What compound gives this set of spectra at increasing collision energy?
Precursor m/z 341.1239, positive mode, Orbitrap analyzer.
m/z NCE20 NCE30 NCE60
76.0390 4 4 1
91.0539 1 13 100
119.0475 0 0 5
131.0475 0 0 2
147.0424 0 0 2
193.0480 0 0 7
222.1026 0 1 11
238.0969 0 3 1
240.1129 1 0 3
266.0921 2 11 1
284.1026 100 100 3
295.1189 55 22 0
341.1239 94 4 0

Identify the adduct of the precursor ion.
[M+H]+
Exercise: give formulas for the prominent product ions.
295.1189 C16H15N4O2+; 266.0921 C15H12N3O2+; 222.1026 C14H12N3+; 91.0539 C7H7+
MolecularFormula:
C17H16N4O4
Identified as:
Enarodustat
Top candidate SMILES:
O=C(O)CNC(=O)c1c(=O)cc(CCc2ccccc2)n2[nH]cnc12
